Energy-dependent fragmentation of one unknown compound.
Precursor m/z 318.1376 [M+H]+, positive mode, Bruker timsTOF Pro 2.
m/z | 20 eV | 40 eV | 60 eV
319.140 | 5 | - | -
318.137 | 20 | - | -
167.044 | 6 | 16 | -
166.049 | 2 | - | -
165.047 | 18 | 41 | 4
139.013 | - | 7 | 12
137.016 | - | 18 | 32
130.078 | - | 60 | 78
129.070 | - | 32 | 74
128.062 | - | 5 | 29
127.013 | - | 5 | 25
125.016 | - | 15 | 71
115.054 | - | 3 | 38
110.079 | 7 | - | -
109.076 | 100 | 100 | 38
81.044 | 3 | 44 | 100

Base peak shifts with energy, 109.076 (C6H9N2+) first, then 81.044 (C4H5N2+) at the top of the ramp.
1. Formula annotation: C17H20ClN3O
2. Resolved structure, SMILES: CCn1ccc(CNC(=O)C2(c3cccc(Cl)c3)CCC2)n1
